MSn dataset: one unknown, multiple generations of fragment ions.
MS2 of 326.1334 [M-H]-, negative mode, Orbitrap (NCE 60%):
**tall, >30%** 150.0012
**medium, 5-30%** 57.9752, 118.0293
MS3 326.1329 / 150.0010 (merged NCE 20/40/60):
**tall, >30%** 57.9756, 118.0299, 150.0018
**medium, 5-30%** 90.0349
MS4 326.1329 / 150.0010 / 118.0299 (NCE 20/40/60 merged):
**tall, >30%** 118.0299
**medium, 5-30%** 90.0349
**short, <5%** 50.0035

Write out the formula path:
C18H20N3OS-, minus C11H16N2 gives C7H4NOS-, minus S gives C7H4NO-
FORMULA: C18H21N3OS
SMILES: COc1ccc(NC(=S)N2CCN(c3ccccc3)CC2)cc1
NAME: N-(4-methoxyphenyl)-4-phenylpiperazine-1-carbothioamide
